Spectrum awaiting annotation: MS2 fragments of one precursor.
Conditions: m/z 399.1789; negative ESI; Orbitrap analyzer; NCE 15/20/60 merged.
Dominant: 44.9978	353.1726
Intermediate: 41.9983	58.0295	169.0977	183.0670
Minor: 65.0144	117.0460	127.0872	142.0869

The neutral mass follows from [M+HCOO]- as 399.1789 - 44.9982 = 354.1807 Da.
Considering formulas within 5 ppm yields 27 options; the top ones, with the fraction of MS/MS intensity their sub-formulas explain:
C18H22N6O2 +0.8 ppm, 100%
C13H25F3N6S -1.8 ppm, 99%
C15H23FN6O3 -2.5 ppm, 100%
C10H26N8O4S +2.6 ppm, 99%
C17H26N2O6 +4.5 ppm, 100%
In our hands C18H22N6O2 and C17H26N2O6 covered the product ions equally; we went with C18H22N6O2 (+0.8 ppm, RDBE 11).
Subformula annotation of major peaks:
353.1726 C18H21N6O2-, loss of formic acid from the adduct (CH2O2)
58.0295 C2H4NO-, loss of C17H19N5O3
41.9983 CNO-, loss of C18H23N5O3; cyanate
Structural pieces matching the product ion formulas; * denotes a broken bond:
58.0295 *NC(C)=O
Name: N-[(1S)-3-methyl-1-{3-[(4-phenyl-4H-1,2,4-triazol-3-yl)methyl]-1,2,4-oxadiazol-5-yl}butyl]acetamide; Formula: C18H22N6O2; SMILES: CC(=O)NC(CC(C)C)c1nc(Cc2nncn2-c2ccccc2)no1
